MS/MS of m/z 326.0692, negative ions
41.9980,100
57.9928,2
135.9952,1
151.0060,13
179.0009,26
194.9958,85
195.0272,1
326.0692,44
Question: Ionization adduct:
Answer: [M-H]-
Question: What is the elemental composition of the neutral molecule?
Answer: C17H14ClN3O2
Question: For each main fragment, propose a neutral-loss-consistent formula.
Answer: 41.9980 CNO-
Question: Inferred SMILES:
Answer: Cc1ccc(-c2nonc2NC(=O)c2cccc(Cl)c2)cc1C
Question: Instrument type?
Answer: Orbitrap ID-X
Question: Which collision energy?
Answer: merged NCE 20/30/60
